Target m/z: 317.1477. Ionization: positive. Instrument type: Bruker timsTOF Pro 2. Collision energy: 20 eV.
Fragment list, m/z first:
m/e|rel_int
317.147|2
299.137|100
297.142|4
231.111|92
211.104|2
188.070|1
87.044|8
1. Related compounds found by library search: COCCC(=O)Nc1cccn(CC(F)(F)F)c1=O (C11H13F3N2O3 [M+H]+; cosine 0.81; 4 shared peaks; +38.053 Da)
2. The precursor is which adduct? [M+H]+
3. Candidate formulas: C15H19F3N2O2 (+1.8 ppm), C12H20F4N2O3 (-1.8 ppm), C11H21N6O3P (-2.7 ppm), C10H17F5N6 (-9.7 ppm); 42 CHNOPSFCl formulas within 10 ppm
4. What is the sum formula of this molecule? C15H19F3N2O2
5. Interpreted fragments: 299.137 C15H18F3N2O+; 297.142 C15H19F2N2O2+; 231.111 C11H14F3N2+; 87.044 C4H7O2+
6. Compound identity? 4-hydroxy-1-{4-[4-(trifluoromethyl)phenyl]piperazin-1-yl}butan-1-one
7. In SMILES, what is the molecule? O=C(CCCO)N1CCN(c2ccc(C(F)(F)F)cc2)CC1
